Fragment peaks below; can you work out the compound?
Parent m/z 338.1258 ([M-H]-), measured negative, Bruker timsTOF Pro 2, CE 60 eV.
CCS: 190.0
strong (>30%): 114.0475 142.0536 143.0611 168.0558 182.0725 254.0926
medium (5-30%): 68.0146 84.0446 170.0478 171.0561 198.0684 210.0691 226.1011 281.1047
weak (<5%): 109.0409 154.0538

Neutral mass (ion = [M-H]-): 338.1258 + 1.0073 = 339.1331 Da.
Tolerance 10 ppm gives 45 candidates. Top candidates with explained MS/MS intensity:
C17H17N5O3 -0.2 ppm, 100%
C12H18ClN9O +2.3 ppm, 100%
C11H18N9O2P +2.9 ppm, 100%
C15H16F3N5O +7.0 ppm, 100%
Equal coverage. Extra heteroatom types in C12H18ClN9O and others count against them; C17H17N5O3 stands (-0.2 ppm, RDBE 12).
Fragment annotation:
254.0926 C14H12N3O2-, loss of C3H4N2O
182.0725 C11H8N3-, loss of C6H8N2O3
168.0558 C10H6N3-, loss of C7H10N2O3
143.0611 C9H7N2-, loss of C8H9N3O3
142.0536 C9H6N2-, loss of C8H10N3O3
The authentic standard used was 2-(5-methyl-1,3,4-oxadiazol-2-yl)-4-(3-phenyl-1H-pyrazole-4-carbonyl)morpholine, C17H17N5O3, SMILES O=C(c1c[nH]nc1-c1ccccc1)N1CCOC(c2nnc(C)o2)C1.
